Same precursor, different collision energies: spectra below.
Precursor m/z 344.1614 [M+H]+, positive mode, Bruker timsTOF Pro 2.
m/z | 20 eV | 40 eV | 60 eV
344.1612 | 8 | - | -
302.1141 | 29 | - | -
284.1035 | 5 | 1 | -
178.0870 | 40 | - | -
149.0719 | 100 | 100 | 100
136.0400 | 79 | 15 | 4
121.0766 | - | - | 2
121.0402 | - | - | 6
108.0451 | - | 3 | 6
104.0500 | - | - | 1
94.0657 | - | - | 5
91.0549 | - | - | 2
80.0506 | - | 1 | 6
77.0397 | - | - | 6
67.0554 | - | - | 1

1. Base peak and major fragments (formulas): 302.1141 C15H16N3O4+, 178.0870 C10H12NO2+, 149.0719 C8H9N2O+, 136.0400 C7H6NO2+
2. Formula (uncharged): C18H21N3O4
3. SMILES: CC(C)Oc1ccc(C(=O)O)cc1NC(=O)c1n[nH]c2c1CCCC2
